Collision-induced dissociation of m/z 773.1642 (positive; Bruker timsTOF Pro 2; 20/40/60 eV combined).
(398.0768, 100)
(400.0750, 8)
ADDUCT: [2M+Na]+
FORMULA: C15H16F3N3O3S
PRECURSOR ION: C30H32F6N6NaO6S2+
RDBE: 8
